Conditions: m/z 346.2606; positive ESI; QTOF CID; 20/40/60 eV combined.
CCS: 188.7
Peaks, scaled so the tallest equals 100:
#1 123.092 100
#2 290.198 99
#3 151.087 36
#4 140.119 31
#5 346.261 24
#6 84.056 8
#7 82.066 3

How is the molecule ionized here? [M+H]+
Neutral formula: C19H31N5O
In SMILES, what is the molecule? Cc1nn(C)c(C)c1CC(=O)Nc1cc(C(C)(C)C)nn1C(C)(C)C
